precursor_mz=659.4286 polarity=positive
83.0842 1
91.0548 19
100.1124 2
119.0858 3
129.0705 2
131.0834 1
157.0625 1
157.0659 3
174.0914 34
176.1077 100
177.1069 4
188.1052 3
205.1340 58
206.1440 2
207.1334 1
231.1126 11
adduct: [2M+H]+
formula: C19H27N3O2
diagnostic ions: 91.0548 = benzyl/tropylium
groups: lactam, urea, benzene ring
smiles: C=CCC(CC)NC(=O)NCC1CC(=O)N(C)C1c1ccccc1
instrument: Bruker timsTOF Pro 2
collision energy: 60 eV
ccs: 265.6
